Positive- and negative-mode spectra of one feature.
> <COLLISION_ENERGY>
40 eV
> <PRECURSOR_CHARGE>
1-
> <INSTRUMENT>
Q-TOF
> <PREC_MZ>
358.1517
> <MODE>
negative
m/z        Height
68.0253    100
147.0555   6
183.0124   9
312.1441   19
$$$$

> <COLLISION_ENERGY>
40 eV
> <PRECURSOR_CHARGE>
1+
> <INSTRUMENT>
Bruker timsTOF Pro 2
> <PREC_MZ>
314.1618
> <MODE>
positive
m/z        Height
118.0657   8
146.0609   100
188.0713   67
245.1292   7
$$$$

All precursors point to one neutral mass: 313.1535 from 358.1517 as [M+HCOO]-; 313.1545 from 314.1618 as [M+H]+.
formula: C16H19N5O2
fragments: from the [M+H]+ precursor, 245.1292 C14H17N2O2+, 188.0713 C11H10NO2+, 146.0609 C9H8NO+, 118.0657 C8H8N+
smiles: CC(=O)N1CCc2cc(C(=O)NCCCn3cncn3)ccc21
